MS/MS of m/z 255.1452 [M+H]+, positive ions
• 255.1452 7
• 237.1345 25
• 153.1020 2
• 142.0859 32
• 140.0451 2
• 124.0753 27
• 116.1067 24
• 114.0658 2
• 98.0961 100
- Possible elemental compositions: C11H18N4O3 (+0.1 ppm), C9H20F2N4S (+1.0 ppm), C6H19ClN8O (+3.5 ppm), C8H19FN4O4 (-4.4 ppm)
- What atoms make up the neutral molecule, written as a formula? C11H18N4O3
- Output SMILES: C(NC(=O)N1CCCC(C)(O)C1)c1noc(C)n1
- MS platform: Orbitrap ID-X
- Energy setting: 20% (normalized)
